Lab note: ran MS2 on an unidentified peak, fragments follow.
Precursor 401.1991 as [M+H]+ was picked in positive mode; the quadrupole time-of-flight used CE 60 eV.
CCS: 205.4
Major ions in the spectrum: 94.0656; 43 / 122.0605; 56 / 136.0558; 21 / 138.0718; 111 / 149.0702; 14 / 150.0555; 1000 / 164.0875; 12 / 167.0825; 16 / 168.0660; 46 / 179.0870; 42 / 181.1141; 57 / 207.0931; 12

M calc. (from [M+H]+): 401.1991 - 1.0073 = 400.1918 Da
Elemental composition C21H25FN4O3 (+1.9 ppm, RDBE 11), picked from 97 formulas within 10 ppm.
Can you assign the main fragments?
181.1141 C10H14FN2+, loss of C11H12N2O3
150.0555 C8H8NO2+, loss of C13H18FN3O
138.0718 C8H9FN+, loss of C13H17N3O3
122.0605 C7H8NO+, loss of C14H18FN3O2
94.0656 C6H8N+, loss of C15H18FN3O3
Cleavage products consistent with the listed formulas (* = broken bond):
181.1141 *N1CCN(c2ccc(F)cc2)CC1
150.0555 *C(=O)c1coc(CC2CC2)n1
122.0605 *c1coc(CC2CC2)n1
Spectrum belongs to 2-(cyclopropylmethyl)-N-{3-[4-(4-fluorophenyl)piperazin-1-yl]-3-oxopropyl}-1,3-oxazole-4-carboxamide (C21H25FN4O3); structure given as O=C(NCCC(=O)N1CCN(c2ccc(F)cc2)CC1)c1coc(CC2CC2)n1.
